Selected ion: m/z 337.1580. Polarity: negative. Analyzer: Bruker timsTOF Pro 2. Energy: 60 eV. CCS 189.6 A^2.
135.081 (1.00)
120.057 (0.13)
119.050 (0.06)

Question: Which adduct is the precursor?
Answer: [M-H]-
Question: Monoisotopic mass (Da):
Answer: 338.1664
Question: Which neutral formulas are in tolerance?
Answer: C11H27N6O2PS (-0.3 ppm), C17H26N2O3S (-3.4 ppm), C20H22N2O3 (+6.6 ppm), C15H23ClN6O (+9.1 ppm); 45 CHNOPSFCl formulas within 10 ppm
Question: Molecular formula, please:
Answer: C17H26N2O3S
Question: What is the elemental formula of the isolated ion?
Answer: C17H25N2O3S-
Question: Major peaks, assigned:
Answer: 135.081 C9H11O-, 120.057 C8H8O-, 119.050 C8H7O-
Question: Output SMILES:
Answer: CC(C)c1ccc(OCCNS(=O)(=O)N2CC3CCC2C3)cc1
